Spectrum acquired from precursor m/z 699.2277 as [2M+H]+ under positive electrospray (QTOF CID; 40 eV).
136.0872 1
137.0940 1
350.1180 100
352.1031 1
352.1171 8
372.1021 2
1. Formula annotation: C16H19N3O4S
2. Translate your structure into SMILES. Cn1c(CS(=O)(=O)c2ccc3c(c2)OCCCO3)nnc1C1CC1
